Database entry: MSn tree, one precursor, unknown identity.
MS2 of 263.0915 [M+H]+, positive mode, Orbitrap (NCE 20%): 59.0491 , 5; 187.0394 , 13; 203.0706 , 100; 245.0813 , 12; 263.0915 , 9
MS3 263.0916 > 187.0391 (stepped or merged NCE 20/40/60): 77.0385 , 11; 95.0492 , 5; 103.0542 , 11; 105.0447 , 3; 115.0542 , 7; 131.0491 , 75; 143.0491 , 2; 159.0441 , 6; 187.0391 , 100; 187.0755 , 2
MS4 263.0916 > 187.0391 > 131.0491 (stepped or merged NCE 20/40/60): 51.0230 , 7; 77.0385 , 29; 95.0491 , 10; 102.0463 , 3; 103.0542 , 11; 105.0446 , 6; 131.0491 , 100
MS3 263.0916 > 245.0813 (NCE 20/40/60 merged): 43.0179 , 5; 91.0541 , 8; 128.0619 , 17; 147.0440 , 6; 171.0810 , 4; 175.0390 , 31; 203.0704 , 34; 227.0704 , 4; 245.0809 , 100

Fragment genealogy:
C14H15O5+ -(C3H8O2)-> C11H7O3+ -(C2O2)-> C9H7O+
C14H15O5+ -(H2O)-> C14H13O4+
What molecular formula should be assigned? C14H14O5. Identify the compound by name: Khellactone. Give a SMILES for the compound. CC1(C)Oc2ccc3ccc(=O)oc3c2C(O)C1O. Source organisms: Peucedanum japonicum, Ammi visnaga, Seseli osseum, Seseli lehmannianum, among others.
